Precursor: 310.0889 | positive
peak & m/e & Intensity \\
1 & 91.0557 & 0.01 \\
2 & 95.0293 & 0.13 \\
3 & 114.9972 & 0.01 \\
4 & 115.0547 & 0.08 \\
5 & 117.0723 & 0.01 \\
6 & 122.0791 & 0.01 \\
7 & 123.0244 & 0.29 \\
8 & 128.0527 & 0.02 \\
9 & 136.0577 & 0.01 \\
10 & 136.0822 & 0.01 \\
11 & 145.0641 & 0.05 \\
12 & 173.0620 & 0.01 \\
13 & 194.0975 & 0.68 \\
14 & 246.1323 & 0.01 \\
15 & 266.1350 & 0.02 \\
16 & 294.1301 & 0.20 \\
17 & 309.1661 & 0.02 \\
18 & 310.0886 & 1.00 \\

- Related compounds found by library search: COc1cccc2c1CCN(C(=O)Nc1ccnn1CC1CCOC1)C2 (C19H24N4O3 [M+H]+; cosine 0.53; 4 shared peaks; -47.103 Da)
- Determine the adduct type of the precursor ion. [M+Na]+
- Formulas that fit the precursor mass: C13H18FNO3S (+1.9 ppm), C10H17ClF3N3O (-5.4 ppm), C10H22FNO3S2 (-9.9 ppm); 28 CHNOPSFCl formulas within 10 ppm
- Which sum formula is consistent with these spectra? C13H18FNO3S
- Structure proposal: CCS(=O)(=O)CC(C)N(C)C(=O)c1cccc(F)c1
- Which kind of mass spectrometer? Bruker timsTOF Pro 2
- Which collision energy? 20/40/60 eV combined
- CCS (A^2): 169.0
